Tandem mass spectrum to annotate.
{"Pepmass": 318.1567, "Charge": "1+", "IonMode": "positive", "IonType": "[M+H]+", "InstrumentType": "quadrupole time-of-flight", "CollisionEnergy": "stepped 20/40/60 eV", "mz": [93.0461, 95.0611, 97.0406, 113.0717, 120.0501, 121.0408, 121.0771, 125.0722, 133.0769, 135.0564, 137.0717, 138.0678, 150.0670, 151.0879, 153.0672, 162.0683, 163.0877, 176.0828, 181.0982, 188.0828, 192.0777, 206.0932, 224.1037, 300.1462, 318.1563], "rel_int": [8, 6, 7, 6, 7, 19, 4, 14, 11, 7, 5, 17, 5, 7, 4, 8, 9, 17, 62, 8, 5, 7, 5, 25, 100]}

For [M+H]+ the neutral molecule weighs 318.1567 - 1.0073 = 317.1494.
My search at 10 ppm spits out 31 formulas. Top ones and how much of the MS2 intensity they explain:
C15H19N5O3 +2.0 ppm, 98%
C9H20N9O2P +5.3 ppm, 98%
C13H18F3N5O +9.7 ppm, 96%
Fragment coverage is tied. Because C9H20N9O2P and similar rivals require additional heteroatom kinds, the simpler C15H19N5O3 is chosen (+2.0 ppm; RDBE 9).
Reading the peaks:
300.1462 C15H18N5O2+, loss of water (H2O)
181.0982 C9H13N2O2+, loss of C6H7N3O
176.0828 C9H10N3O+, loss of C6H10N2O2
138.0678 C6H8N3O+, loss of C9H12N2O2
133.0769 C8H9N2+, loss of C7H11N3O3
125.0722 C6H9N2O+, loss of C9H11N3O2
121.0408 C6H5N2O+, loss of C9H15N3O2
For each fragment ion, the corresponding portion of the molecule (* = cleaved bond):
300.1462 *CC(NC(=O)c1ccc(C)nn1)C(C*)Oc1cnn(CC)c1
181.0982 *C1COCC1Oc1cnn(CC)c1
138.0678 *NC(=O)c1ccc(C)nn1
125.0722 *C(*)Oc1cnn(CC)c1
Compound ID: N-[(3S,4S)-4-[(1-ethyl-1H-pyrazol-4-yl)oxy]oxolan-3-yl]-6-methylpyridazine-3-carboxamide; molecular formula C15H19N5O3; SMILES CCn1cc(OC2COCC2NC(=O)c2ccc(C)nn2)cn1
